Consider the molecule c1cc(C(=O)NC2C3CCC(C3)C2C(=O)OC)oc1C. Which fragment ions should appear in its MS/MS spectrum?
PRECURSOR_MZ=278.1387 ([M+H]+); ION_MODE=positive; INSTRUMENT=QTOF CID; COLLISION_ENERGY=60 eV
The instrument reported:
strong (>30%): 93.0336 [C6H5O+] 109.0287 [C6H5O2+]
medium (5-30%): 65.0387 [C5H5+] 77.0386 [C6H5+] 91.0544 [C7H7+] 93.0701 [C7H9+] 121.0648 [C8H9O+]
weak (<5%): 87.0438 [C4H7O2+]
